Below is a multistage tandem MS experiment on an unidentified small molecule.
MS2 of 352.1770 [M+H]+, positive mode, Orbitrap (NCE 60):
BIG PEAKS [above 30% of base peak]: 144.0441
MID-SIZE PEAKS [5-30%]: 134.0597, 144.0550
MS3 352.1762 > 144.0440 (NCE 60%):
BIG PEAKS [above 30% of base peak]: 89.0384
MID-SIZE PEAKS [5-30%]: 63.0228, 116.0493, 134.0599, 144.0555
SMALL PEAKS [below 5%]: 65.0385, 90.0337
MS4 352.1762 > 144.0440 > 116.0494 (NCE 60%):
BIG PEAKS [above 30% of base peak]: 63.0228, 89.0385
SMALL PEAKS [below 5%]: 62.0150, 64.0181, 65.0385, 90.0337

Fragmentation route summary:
C19H22N5O2+ -(C10H16N4O)-> C9H6NO+ -(CO)-> C8H6N+
Top-ranked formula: C19H21N5O2. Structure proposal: CN(C)c1cncc(OC2CCN(C(=O)c3ccc4[nH]ccc4c3)C2)n1.
